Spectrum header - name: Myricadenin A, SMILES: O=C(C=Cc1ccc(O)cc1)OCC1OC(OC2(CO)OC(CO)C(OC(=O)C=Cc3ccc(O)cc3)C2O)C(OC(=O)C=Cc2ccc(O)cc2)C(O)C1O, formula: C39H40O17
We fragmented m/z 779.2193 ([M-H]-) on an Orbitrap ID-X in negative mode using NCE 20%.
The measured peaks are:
- 145.0291 : 999
- 163.0398 : 206
- 187.0395 : 145
- 265.0697 : 41
- 307.0805 : 125
- 469.1340 : 57
- 615.1705 : 57
- 633.1835 : 59
- 779.2180 : 36
